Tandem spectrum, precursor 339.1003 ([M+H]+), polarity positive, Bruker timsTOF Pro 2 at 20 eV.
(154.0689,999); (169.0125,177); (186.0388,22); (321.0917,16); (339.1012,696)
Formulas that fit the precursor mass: C16H19FN2OS2 (+2.2 ppm), C14H16FN4O3P (-4.1 ppm), C18H20ClFOS (+6.7 ppm); 91 CHNOPSFCl formulas within 10 ppm. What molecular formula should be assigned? C16H19FN2OS2. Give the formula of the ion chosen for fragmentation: C16H20FN2OS2+. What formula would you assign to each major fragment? 169.0125 C8H6FOS+; 154.0689 C8H12NS+. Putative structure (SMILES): CCc1nc(CCNC(=O)c2c(F)cccc2SC)sc1C.
